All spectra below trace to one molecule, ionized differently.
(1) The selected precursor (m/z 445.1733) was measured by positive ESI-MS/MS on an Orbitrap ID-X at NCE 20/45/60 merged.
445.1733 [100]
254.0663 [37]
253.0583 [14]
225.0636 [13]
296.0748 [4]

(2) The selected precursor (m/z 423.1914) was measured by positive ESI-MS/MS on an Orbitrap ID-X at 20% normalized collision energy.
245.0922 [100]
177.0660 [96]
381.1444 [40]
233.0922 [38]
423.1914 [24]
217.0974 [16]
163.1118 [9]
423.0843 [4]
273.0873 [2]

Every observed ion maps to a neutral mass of 422.1841 from 445.1733 as [M+Na]+, 422.1841 from 423.1914 as [M+H]+.
1. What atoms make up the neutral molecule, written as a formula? C24H26N2O5
2. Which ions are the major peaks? from the [M+Na]+ precursor, 254.0663 C12H11N2NaO3+; 253.0583 C12H10N2NaO3+; 225.0636 C11H10N2NaO2+
3. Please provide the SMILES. O=C(COc1cc(C)ccc1C(C)C)Nc1cc(NC(=O)c2ccco2)ccc1OC
